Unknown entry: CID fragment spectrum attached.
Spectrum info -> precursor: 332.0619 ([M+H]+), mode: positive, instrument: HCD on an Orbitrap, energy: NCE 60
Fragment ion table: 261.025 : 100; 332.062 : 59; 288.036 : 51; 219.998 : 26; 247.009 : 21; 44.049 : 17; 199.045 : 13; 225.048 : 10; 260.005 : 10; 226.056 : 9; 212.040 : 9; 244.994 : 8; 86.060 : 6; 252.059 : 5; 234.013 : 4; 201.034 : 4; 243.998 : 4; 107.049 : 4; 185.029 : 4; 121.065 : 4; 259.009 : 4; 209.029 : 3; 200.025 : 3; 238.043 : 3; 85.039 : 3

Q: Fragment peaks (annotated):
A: 288.036 C14H11ClN3S+; 260.005 C12H7ClN3S+; 252.059 C14H10N3S+; 247.009 C12H8ClN2S+; 244.994 C12H6ClN2S+; 212.040 C12H8N2S+; 86.060 C4H8NO+; 44.049 C2H6N+
Q: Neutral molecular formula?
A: C16H14ClN3OS
Q: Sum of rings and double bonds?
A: 11
Q: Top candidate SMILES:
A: Clc1ccc(-c2csc3ncnc(N4CCOCC4)c23)cc1
Q: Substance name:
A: 4-[5-(4-chlorophenyl)thieno[2,3-d]pyrimidin-4-yl]morpholine
